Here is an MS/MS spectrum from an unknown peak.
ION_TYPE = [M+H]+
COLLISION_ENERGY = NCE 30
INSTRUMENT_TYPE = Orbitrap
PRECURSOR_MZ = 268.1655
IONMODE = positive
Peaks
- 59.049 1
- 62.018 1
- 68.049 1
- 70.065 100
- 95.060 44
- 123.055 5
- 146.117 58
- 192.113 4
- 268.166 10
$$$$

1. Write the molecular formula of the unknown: C13H21N3O3
2. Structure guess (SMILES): n1cc(CC(=O)N2CCC(OCCOC)C2)cn1C
